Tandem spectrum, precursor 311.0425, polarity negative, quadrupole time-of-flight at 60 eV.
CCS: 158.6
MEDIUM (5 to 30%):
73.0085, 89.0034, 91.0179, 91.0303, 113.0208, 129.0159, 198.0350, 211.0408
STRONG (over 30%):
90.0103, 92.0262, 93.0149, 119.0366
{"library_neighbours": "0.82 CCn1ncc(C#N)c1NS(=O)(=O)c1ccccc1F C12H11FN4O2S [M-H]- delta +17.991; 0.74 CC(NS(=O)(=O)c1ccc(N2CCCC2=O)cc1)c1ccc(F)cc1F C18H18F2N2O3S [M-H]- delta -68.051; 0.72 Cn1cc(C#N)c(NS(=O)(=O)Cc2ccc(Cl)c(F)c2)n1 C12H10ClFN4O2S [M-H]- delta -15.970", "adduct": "[M-H]-", "candidate_formulas": "C12H10F2N4O2S (+1.7 ppm), C9H8F4N4O4 (+5.2 ppm), C6H15ClF2N4O4S (+8.7 ppm); 79 CHNOPSFCl formulas within 10 ppm", "formula": "C12H10F2N4O2S", "fragments": "119.0366 C5H3N4-, 93.0149 C6H2F-, 90.0103 C4N3-", "smiles": "CCn1ncc(C#N)c1NS(=O)(=O)c1c(F)cccc1F"}
